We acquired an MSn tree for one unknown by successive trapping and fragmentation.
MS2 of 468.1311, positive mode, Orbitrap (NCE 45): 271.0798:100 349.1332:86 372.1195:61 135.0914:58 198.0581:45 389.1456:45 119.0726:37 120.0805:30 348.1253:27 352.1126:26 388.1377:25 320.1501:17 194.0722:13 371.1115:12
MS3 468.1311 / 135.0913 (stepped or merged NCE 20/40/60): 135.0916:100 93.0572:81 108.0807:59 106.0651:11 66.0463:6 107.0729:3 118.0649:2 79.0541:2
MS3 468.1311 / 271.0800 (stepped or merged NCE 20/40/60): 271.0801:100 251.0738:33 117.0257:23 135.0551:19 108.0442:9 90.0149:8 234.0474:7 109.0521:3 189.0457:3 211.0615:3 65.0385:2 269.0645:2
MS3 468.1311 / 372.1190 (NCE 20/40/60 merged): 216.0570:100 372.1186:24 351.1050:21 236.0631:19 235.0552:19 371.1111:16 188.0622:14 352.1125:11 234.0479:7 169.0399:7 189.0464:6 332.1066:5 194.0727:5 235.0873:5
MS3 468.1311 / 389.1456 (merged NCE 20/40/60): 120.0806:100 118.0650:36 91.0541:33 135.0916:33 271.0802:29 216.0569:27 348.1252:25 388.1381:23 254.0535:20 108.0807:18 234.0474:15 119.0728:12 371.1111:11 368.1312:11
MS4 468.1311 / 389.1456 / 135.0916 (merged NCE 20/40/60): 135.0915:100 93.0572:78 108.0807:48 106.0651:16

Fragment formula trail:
C20H21F3N5O3S+, minus C12H10F3N3O3S gives C8H11N2+
C20H21F3N5O3S+, minus C9H11NO2S gives C11H10F3N4O+
C20H21F3N5O3S+, minus CH3O2S gives C19H18F3N5O+, minus C11H7F3N3O gives C8H11N2+
- What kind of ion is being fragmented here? [M+H]+
- So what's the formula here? C20H20F3N5O3S
- Molecular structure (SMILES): c1nc(Nc2ccc(O)cc2)nc(NCc2cccc(N(C)S(C)(=O)=O)c2)c1C(F)(F)F
